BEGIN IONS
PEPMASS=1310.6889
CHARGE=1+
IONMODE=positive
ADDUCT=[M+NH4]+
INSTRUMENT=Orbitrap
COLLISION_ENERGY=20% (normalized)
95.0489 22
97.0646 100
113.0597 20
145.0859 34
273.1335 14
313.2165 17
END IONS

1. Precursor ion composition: C66H104NO25+
2. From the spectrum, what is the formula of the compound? C66H100O25
3. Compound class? Steroidal glycosides
4. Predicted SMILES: COC1CC(OC2CCC3(C)C(CCC4C3C(OC(C)=O)C(OC(=O)C=Cc3ccccc3)C3(C)C(C(C)=O)CCC43O)C2)OC(C)C1OC1CC(OC)C(OC2CC(OC)C(OC3OC(C)C(OC4OC(CO)C(O)C(O)C4O)C(OC)C3O)C(C)O2)C(C)O1
